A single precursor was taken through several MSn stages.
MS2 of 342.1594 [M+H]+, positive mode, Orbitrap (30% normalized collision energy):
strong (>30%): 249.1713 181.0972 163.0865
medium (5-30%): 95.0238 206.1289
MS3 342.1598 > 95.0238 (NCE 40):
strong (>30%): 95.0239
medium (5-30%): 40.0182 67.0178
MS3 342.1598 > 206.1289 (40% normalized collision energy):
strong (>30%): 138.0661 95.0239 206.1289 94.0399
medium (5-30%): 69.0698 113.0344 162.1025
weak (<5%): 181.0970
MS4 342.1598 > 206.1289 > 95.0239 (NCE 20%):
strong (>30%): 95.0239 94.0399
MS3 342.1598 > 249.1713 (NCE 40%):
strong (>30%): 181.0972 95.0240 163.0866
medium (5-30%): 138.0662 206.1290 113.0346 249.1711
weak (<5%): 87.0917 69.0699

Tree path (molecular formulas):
C14H24N5O3S+ -(C10H21N3O2S)-> C4H3N2O+
C14H24N5O3S+ -(C3H8N2O2S)-> C11H16N3O+ -(C7H13N)-> C4H3N2O+
C14H24N5O3S+ -(CH3NO2S)-> C13H21N4O+
Which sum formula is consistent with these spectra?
C14H23N5O3S
Top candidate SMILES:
CNS(=O)(=O)N1CCN(C(=O)c2ccn(C3CCCC3)n2)CC1
